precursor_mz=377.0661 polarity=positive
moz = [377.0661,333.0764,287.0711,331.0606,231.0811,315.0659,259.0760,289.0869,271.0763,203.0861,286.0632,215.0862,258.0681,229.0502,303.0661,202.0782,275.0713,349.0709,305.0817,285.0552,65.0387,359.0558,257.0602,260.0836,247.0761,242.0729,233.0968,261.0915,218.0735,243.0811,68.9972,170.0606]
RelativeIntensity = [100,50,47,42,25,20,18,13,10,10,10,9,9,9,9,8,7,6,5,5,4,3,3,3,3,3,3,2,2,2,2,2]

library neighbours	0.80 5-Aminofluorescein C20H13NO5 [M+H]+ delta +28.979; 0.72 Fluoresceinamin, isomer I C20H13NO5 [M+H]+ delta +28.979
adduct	[M+H]+
candidate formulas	C16H9N8O2P (+0.6 ppm), C17H8F4N4O2 (+1.3 ppm), C21H12O7 (+1.4 ppm), C11H10F2N6O7 (+2.4 ppm), C16H14Cl2N6O (-4.8 ppm); 91 CHNOPSFCl formulas within 5 ppm
formula	C21H12O7
smiles	O=C(O)c1ccc2c(c1)C(=O)OC21c2ccc(O)cc2Oc2cc(O)ccc21
name	5-Carboxyfluorescein
instrument	Orbitrap ID-X
collision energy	NCE 60
